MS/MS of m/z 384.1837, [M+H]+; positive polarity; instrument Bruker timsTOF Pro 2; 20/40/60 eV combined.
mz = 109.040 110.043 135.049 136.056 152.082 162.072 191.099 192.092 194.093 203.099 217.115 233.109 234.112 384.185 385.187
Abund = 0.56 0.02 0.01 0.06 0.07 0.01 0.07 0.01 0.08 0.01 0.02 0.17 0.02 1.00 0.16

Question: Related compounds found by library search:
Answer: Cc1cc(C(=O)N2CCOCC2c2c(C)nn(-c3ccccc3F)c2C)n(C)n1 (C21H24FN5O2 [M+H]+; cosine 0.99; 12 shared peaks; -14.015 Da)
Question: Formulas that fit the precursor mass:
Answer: C14H28Cl2FN7 (-0.8 ppm), C20H22FN5O2 (+1.7 ppm), C14H24F3N5O4 (-4.2 ppm); 64 CHNOPSFCl formulas within 10 ppm
Question: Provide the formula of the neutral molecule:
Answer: C20H22FN5O2
Question: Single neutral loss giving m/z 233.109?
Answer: C7H9N3O
Question: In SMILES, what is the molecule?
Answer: c1(C)c(C2COCCN2C(=O)c2ccnn2C)c(C)nn1-c1ccccc1F
